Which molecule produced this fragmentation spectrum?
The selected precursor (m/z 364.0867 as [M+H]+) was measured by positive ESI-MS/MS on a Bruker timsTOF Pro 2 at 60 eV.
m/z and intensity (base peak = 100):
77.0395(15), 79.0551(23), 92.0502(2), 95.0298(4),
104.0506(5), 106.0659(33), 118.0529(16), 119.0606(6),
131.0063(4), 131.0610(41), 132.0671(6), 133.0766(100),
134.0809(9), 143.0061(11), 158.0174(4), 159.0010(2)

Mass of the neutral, [M+H]+ basis: 364.0867 - 1.0073 = 363.0794 Da
Accurate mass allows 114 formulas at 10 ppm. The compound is C17H15ClFN3O3 (+2.3 ppm, 11 rings plus double bonds).
Consistent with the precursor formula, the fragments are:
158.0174 C7H6ClFN+, loss of C10H10N2O3
143.0061 C7H5ClF+, loss of C10H11N3O3
133.0766 C8H9N2+, loss of C9H7ClFNO3
131.0063 C6H5ClF+, loss of C11H11N3O3
119.0606 C7H7N2+, loss of C10H9ClFNO3
118.0529 C7H6N2+, loss of C10H10ClFNO3
95.0298 C6H4F+, loss of C11H12ClN3O3
Pieces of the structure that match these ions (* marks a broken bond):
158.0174 *NC(*)c1ccc(Cl)c(F)c1
143.0061 *C(*)c1ccc(Cl)c(F)c1
133.0766 *C1CCc2ncncc2C1
131.0063 *c1ccc(Cl)c(F)c1
Everything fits O=C(NC(C(=O)O)c1ccc(Cl)c(F)c1)C1CCc2ncncc2C1, a C17H15ClFN3O3 molecule.
